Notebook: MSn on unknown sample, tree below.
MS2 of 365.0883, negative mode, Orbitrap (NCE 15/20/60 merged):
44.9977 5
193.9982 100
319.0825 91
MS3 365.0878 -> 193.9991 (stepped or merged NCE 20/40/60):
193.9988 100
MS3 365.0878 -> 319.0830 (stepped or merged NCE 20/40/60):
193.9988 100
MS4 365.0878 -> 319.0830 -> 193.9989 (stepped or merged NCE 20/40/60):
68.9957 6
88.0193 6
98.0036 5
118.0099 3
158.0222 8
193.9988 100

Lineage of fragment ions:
C15H17ClF3N2O3- -(C8H13NO3)-> C7H4ClF3N-
C15H17ClF3N2O3- -(CH2O2)-> C14H15ClF3N2O- -(C7H11NO)-> C7H4ClF3N-
Which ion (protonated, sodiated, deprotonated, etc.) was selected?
[M+HCOO]-
So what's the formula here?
C14H16ClF3N2O
Canonical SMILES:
c1(C(F)(F)F)cc(NC(=O)NC2CCCCC2)ccc1Cl
